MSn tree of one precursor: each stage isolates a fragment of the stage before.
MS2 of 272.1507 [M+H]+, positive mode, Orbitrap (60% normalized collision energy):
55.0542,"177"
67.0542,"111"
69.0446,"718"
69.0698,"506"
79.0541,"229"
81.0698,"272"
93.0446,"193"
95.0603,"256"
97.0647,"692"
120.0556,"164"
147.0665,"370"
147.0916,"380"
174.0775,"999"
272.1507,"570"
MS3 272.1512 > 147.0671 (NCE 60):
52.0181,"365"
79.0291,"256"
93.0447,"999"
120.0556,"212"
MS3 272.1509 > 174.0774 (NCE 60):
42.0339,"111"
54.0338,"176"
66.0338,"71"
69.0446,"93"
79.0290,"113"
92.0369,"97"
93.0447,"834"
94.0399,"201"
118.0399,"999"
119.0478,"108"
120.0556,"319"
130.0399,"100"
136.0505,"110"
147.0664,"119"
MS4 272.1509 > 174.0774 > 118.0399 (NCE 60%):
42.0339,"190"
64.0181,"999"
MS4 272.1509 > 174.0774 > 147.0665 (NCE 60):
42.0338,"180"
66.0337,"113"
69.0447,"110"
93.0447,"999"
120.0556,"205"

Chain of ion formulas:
C14H18N5O+ -(C7H11NO)-> C7H7N4+
C14H18N5O+ -(C6H10O)-> C8H8N5+ -(C2H4N2)-> C6H4N3+
C14H18N5O+ -(C6H10O)-> C8H8N5+ -(CHN)-> C7H7N4+
1. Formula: C14H17N5O
2. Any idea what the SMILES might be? c1cn(-c2cc(N3CCC4(CCOC4)C3)ncn2)cn1
